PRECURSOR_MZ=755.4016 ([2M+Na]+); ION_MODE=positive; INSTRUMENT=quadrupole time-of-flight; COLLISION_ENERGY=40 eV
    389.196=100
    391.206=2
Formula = C21H26N4O2
Rdbe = 11
